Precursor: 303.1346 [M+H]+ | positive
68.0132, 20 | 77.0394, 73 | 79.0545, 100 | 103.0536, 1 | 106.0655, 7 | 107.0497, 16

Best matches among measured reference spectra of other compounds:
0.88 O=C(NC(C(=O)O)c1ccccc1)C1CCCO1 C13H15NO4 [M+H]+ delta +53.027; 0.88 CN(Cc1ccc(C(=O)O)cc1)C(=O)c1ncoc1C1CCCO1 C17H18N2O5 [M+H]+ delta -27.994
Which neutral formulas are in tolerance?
C16H18N2O4 (+2.2 ppm), C12H25F2O2PS (-2.6 ppm), C14H20F2N2OS (+2.9 ppm), C13H25ClF2OS (-3.1 ppm), C13H22N2O4S (-9.0 ppm); 40 CHNOPSFCl formulas within 10 ppm
Which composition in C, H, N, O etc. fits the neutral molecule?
C16H18N2O4
Class-specific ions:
77.0394 = phenyl
What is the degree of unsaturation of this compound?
9
Give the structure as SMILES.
CCC(C)c1cc(C(=O)NC(C(=O)O)c2ccccc2)on1
Instrument:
Bruker timsTOF Pro 2
Which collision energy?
60 eV
CCS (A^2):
256.9
